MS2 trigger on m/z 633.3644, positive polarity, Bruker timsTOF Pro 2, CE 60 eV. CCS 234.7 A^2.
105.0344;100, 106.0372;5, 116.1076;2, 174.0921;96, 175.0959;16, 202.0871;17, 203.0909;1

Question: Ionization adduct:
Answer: [2M+H]+
Question: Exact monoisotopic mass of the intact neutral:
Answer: 316.1787
Question: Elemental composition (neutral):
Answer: C18H24N2O3
Question: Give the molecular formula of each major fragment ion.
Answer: 202.0871 C12H12NO2+; 174.0921 C11H12NO+; 105.0344 C7H5O+
Question: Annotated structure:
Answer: N1(C(=O)c2ccccc2)CCCC1C(=O)N1CCC(CO)CC1
